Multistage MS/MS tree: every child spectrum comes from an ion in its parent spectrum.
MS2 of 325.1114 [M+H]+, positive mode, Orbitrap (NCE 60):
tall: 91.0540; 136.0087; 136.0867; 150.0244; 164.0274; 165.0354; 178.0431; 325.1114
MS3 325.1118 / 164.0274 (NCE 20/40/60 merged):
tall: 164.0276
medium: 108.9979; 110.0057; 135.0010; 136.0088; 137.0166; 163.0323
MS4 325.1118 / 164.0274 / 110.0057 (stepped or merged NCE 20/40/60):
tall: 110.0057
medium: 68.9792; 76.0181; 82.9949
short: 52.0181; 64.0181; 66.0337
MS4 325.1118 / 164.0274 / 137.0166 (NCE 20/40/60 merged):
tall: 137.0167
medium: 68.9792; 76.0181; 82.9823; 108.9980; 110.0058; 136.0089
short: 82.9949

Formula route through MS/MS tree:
C17H17N4OS+, minus C10H11NO gives C7H6N3S+, minus C2H2N2 gives C5H4NS+
C17H17N4OS+, minus C10H11NO gives C7H6N3S+, minus CHN gives C6H5N2S+
What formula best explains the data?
C17H16N4OS
Output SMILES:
O=C1CN(c2ncnc3ccsc23)CCN1Cc1ccccc1
